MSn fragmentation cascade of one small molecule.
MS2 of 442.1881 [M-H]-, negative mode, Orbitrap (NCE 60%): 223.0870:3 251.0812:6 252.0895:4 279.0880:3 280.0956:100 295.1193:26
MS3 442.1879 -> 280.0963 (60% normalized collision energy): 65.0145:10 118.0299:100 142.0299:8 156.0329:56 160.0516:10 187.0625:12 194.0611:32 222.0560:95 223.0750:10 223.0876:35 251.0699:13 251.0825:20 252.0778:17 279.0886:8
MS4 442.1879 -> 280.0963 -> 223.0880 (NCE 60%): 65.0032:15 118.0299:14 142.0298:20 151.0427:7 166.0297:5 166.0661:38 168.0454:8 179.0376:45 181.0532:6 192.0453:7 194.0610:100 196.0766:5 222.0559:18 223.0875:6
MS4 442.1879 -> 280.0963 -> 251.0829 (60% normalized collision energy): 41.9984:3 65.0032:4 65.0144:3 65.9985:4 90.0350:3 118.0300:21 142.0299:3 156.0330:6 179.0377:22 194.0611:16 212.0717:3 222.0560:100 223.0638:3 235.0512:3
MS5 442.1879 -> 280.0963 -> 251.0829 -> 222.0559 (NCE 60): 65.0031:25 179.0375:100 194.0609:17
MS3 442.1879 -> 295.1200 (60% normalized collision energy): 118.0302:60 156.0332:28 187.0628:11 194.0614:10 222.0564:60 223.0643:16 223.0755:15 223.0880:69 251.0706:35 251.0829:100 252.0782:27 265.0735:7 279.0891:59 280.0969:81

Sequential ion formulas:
C25H24N5O3- -(C9H9NO)-> C16H15N4O2-
FORMULA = C25H25N5O3
SMILES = COc1ccc(-c2cc3nc4c(c(=O)n3[nH]2)CCN(C(=O)Nc2ccc(C)cc2C)C4)cc1
